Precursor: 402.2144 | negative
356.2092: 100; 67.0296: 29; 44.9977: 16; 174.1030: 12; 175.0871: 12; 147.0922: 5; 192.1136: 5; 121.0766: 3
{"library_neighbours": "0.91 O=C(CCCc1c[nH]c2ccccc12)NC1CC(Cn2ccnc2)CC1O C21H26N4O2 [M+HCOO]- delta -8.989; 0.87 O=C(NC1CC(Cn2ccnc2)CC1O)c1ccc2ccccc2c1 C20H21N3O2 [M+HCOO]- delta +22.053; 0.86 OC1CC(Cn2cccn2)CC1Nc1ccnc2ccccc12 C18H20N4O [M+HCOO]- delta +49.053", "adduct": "[M+HCOO]-", "candidate_formulas": "C19H35NOS2 (+0.5 ppm), C19H27N5O2 (-0.8 ppm), C10H29FN9O2P (-1.1 ppm); 15 CHNOPSFCl formulas within 5 ppm", "formula": "C19H27N5O2", "smiles": "O=C(CCc1n[nH]c2c1CCCC2)NC1CC(Cn2cccn2)CC1O", "instrument": "Orbitrap ID-X", "collision_energy": "NCE 15/20/60 merged"}
